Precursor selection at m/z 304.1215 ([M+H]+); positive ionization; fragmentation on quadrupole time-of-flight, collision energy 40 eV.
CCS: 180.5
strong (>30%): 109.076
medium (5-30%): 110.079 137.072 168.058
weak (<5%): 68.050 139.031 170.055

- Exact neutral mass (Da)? 303.1138
- Candidate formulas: C11H15F2N5O3 (-0.2 ppm), C13H21NO5S (+0.6 ppm), C16H18ClN3O (+1.3 ppm), C15H18N3O2P (+1.8 ppm); 39 CHNOPSFCl formulas within 10 ppm
- Identify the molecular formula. C16H18ClN3O
- Assign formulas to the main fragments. 168.058 C9H11ClN+; 137.072 C7H9N2O+; 109.076 C6H9N2+
- Inferred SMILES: c1cc2c(cc1Cl)CCN(C(=O)Cc1c(C)n[nH]c1C)C2
- Name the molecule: 1-(6-chloro-1,2,3,4-tetrahydroisoquinolin-2-yl)-2-(3,5-dimethyl-1H-pyrazol-4-yl)ethan-1-one
